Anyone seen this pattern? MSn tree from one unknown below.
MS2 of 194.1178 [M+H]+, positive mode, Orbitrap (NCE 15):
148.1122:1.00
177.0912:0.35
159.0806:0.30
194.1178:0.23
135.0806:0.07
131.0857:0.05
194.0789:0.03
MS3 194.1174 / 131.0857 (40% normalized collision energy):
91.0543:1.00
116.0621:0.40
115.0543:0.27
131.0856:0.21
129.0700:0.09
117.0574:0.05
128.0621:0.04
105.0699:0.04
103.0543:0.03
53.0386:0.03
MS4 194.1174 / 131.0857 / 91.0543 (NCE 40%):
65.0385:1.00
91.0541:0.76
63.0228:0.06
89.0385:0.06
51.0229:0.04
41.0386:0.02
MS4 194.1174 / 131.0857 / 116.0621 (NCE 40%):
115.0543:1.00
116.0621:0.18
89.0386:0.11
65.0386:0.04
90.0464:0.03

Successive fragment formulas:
C11H16NO2+, minus CH5NO2 gives C10H11+, minus C3H4 gives C7H7+
C11H16NO2+, minus CH5NO2 gives C10H11+, minus CH3 gives C9H8+
{"formula": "C11H15NO2", "smiles": "Cc1ccc(CC(N)C(=O)O)cc1C"}
